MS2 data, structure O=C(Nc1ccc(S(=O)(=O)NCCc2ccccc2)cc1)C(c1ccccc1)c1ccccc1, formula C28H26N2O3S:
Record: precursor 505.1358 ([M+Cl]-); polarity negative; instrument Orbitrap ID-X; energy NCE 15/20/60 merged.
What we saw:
91.055 4
165.071 3
167.087 100
181.992 10
197.003 17
301.065 32
469.159 37
